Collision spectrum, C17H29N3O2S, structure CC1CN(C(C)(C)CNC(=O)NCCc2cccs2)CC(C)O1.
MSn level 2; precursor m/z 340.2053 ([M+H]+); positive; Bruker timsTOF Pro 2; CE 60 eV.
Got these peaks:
67.0545 49 C5H7+
72.0808 255 C4H10N+
77.0387 131
98.0967 145 C6H12N+
99.0261 38 C5H7S+
111.0266 999 C6H7S+
113.0222 49
116.1072 50 C6H14NO+
Ion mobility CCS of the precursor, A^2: 181.1
